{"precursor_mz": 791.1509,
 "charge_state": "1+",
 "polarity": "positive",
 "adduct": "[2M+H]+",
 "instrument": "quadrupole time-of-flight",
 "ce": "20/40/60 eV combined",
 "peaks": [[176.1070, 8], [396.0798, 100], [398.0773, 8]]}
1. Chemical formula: C15H17N5O4S2
2. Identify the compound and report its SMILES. CC(C)c1nnc2ccc(NS(=O)(=O)c3ccc(S(N)(=O)=O)cc3)cn12
3. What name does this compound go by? N1-[3-(propan-2-yl)-[1,2,4]triazolo[4,3-a]pyridin-6-yl]benzene-1,4-disulfonamide
